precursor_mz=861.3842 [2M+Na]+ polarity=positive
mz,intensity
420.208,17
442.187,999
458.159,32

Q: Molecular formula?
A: C23H25N5O3
Q: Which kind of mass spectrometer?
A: Bruker timsTOF Pro 2
Q: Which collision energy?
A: stepped 20/40/60 eV
Q: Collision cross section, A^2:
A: 274.5
